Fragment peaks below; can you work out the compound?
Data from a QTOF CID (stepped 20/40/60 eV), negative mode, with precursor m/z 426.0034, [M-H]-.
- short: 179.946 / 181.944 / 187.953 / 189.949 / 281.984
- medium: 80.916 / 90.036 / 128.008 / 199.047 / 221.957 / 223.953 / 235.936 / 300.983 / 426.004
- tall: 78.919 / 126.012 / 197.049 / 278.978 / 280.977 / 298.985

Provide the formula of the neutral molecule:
C17H16BrClFN3O2
What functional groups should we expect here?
amide; aniline nitrogen; benzene ring; aryl fluoride; aryl chloride; aryl bromide
Connectivity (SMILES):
CN(CC(=O)Nc1ccccc1Cl)C(=O)CNc1ccc(Br)cc1F
State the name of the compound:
2-[(4-bromo-2-fluorophenyl)amino]-N-{[(2-chlorophenyl)carbamoyl]methyl}-N-methylacetamide
